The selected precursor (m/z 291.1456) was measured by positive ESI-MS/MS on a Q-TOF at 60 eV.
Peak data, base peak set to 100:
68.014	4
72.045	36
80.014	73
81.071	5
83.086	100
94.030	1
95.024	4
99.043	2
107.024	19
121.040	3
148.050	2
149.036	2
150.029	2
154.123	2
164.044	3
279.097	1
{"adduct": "[M+H]+", "formula": "C14H18N4O3", "precursor_ion": "C14H19N4O3+", "fragments": "107.024 C5H3N2O+, 83.086 C6H11+, 81.071 C6H9+, 72.045 C3H6NO+, 68.014 C3H2NO+", "smiles": "N#Cc1cn(CCC(=O)NC2CCCCC2)c(=O)[nH]c1=O"}
